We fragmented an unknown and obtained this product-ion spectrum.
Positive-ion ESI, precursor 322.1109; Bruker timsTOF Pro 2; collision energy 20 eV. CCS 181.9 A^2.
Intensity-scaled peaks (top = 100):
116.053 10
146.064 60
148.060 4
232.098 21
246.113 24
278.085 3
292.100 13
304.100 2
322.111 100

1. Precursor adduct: [M+H]+
2. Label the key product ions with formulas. 292.100 C15H18NO3S+, 278.085 C14H16NO3S+, 246.113 C14H16NO3+, 232.098 C13H14NO3+, 146.064 C6H12NOS+, 116.053 C5H10NS+
3. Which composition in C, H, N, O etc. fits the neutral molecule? C16H19NO4S
4. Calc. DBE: 8
5. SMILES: Cc1cc(=O)oc2cc(OCCN3CCS(=O)CC3)ccc12
